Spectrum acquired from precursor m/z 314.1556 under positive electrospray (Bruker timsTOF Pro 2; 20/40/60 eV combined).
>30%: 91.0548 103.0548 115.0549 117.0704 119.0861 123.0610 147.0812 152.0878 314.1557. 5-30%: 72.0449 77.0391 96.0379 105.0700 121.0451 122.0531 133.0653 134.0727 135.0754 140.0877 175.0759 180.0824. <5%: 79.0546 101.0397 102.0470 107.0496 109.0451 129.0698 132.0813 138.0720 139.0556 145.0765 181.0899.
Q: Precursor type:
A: [M+H]+
Q: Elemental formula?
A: C19H20FNO2
Q: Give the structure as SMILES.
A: O=C(COc1ccc2c(c1)CCC2)NCCc1cccc(F)c1
